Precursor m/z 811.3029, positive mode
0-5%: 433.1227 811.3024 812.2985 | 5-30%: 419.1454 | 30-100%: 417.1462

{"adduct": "[2M+Na]+", "formula": "C19H26N2O5S", "rdbe": "8", "instrument": "Bruker timsTOF Pro 2", "collision_energy": "stepped 20/40/60 eV", "ccs": "283.6"}
